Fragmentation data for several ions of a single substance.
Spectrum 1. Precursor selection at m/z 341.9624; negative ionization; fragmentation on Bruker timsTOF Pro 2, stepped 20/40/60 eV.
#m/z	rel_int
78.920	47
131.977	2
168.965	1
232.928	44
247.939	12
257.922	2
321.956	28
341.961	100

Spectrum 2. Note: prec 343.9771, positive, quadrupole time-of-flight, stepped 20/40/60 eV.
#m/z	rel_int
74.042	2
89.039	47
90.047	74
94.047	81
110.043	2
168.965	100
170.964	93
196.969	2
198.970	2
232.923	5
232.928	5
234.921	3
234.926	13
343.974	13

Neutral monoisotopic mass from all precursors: 342.9697 from 341.9624 as [M-H]-, 342.9698 from 343.9771 as [M+H]+.
Question: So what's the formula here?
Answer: C10H12BrF2NO3S
Question: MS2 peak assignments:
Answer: from the [M-H]- precursor, 321.956 C10H10BrFNO3S-; 247.939 C7H7BrNO2S-; 78.920 Br-
Question: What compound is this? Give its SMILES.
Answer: Cc1c(Br)cccc1S(=O)(=O)NCC(F)(F)CO
